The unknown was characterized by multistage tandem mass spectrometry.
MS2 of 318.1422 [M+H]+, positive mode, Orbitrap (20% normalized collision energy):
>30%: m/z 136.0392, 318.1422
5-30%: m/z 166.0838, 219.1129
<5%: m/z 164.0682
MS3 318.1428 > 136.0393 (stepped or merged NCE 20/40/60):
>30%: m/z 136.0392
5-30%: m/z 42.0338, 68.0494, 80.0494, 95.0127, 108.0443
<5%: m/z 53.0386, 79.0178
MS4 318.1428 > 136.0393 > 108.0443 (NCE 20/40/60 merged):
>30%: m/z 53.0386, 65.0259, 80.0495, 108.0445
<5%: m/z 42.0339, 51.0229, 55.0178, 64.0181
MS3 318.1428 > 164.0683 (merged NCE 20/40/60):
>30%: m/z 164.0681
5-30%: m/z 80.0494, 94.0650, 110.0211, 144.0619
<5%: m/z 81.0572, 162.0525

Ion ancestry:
C14H19F3N3O2+ -(C7H13F3N2)-> C7H6NO2+ -(CO)-> C6H6NO+
C14H19F3N3O2+ -(C7H10N2O2)-> C7H9F3N+
Q: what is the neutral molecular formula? C14H18F3N3O2. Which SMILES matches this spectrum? Cn1cc(C(=O)NC2CCN(CC(F)(F)F)CC2)ccc1=O.
